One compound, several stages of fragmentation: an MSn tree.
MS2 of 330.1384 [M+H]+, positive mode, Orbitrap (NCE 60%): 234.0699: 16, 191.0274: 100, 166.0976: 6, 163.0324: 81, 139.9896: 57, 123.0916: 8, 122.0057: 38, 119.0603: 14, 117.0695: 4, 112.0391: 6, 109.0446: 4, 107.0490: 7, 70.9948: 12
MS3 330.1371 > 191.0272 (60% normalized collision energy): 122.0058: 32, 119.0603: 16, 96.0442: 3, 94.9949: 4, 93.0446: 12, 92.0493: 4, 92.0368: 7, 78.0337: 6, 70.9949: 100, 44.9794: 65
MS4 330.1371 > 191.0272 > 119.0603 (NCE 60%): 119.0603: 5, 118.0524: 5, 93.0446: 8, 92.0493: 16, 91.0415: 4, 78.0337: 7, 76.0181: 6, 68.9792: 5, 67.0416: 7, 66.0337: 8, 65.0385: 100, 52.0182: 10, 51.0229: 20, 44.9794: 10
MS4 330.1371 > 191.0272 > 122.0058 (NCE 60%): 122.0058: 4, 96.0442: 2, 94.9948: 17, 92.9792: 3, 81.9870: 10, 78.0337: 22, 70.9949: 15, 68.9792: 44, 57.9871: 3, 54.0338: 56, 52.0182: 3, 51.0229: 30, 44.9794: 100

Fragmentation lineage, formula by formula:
C16H20N5OS+ -(C7H13N3)-> C9H7N2OS+ -(C2OS)-> C7H7N2+
- Provide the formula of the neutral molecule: C16H19N5OS
- Elucidated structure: Cc1cc(C)n(CCNC(=O)c2nc(-n3cccc3)sc2C)n1
- Identity: N-[2-(3,5-dimethyl-1H-pyrazol-1-yl)ethyl]-5-methyl-2-(1H-pyrrol-1-yl)-1,3-thiazole-4-carboxamide
